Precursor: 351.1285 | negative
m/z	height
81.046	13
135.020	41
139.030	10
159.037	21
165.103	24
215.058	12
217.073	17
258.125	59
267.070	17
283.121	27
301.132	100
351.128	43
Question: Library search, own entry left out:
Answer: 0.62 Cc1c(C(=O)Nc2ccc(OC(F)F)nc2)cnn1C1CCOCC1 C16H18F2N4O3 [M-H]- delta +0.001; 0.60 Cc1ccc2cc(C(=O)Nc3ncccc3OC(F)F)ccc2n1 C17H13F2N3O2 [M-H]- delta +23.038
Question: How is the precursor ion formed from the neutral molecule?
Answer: [M-H]-
Question: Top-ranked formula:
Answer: C16H18F2N4O3
Question: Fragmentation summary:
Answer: 301.132 C15H17N4O3-; 217.073 C10H9N4O2-; 165.103 C9H13N2O-; 159.037 C6H5F2N2O-; 135.020 C6H3N2O2-
Question: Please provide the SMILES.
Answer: Cc1nn(C2CCOCC2)cc1C(=O)Nc1ccc(OC(F)F)nc1
Question: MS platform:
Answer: Bruker timsTOF Pro 2
Question: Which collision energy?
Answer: 40 eV
Question: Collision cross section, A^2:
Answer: 190.1
